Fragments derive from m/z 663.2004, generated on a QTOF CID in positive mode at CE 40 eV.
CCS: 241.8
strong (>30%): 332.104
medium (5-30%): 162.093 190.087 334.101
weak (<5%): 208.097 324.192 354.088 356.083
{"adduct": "[2M+H]+", "neutral_mass": "331.0975", "formula": "C18H18ClNO3", "fragments": "332.104 C18H19ClNO3+, 190.087 C11H12NO2+, 162.093 C10H12NO+", "smiles": "COc1cccc(CN2C(=O)C3C4C=CC(CC4)C3C2=O)c1Cl", "name": "4-[(2-chloro-3-methoxyphenyl)methyl]-4-azatricyclo[5.2.2.0,2,6]undec-8-ene-3,5-dione"}
